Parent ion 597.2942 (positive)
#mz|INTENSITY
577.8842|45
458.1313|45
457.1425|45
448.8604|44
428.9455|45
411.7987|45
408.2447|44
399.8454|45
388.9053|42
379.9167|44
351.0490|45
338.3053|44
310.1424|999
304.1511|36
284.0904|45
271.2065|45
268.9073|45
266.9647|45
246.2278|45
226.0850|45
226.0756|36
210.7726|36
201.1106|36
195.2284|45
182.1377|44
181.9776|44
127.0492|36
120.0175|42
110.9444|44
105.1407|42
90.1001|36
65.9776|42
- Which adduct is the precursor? [2M+Na]+
- Neutral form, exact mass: 287.1521
- Elemental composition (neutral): C17H21NO3
- Propose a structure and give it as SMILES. COC(=O)c1ccc(C(=O)N(C2CCCC2)C2CC2)cc1
- MS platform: Bruker timsTOF Pro 2
- Collision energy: 60 eV
- CCS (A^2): 250.1
